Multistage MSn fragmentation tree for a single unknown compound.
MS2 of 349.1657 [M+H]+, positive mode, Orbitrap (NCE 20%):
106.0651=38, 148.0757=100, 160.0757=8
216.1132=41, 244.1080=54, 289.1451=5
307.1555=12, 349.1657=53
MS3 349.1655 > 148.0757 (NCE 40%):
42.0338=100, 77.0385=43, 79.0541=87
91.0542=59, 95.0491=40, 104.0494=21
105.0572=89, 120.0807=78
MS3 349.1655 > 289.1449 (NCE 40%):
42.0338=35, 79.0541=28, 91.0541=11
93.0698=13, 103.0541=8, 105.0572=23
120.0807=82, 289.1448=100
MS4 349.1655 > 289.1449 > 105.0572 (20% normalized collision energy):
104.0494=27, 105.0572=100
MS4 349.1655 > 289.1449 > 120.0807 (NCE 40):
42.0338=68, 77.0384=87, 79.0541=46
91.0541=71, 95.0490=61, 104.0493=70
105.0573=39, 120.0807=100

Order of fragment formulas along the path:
C20H21N4O2+ -(C11H11N3O)-> C9H10NO+
C20H21N4O2+ -(C2H4O2)-> C18H17N4+ -(C11H10N3)-> C7H7N+
C20H21N4O2+ -(C2H4O2)-> C18H17N4+ -(C10H7N3)-> C8H10N+
Formula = C20H20N4O2
Smiles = CN(C)c1cccc(-c2nc(C3CC(=O)N(c4ccccc4)C3)no2)c1
